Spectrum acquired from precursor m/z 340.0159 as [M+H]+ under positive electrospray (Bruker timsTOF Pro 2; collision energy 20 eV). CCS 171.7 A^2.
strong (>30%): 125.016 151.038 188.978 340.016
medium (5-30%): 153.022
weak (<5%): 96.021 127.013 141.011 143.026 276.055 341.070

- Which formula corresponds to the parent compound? C13H10ClN3O4S
- Identify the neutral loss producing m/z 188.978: C6H5N3O2
- Note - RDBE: 10
- Structure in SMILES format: Cc1c(Cl)cccc1S(=O)(=O)Nc1nnc(-c2ccco2)o1
- Name: 3-chloro-N-[5-(furan-2-yl)-1,3,4-oxadiazol-2-yl]-2-methylbenzene-1-sulfonamide
